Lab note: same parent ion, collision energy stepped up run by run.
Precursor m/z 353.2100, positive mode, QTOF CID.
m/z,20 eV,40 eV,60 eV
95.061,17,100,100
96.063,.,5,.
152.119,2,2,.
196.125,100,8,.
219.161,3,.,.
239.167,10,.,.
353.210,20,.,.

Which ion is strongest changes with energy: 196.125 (C10H15FN3+) at the low end, 95.061 (C5H7N2+) at the high end.
{"adduct": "[M+H]+", "fragments": "196.125 C10H15FN3+, 95.061 C5H7N2+", "formula": "C16H25FN6O2", "smiles": "COCc1nc(CN(C)CC2CC(F)CN2Cc2ccnn2C)no1"}
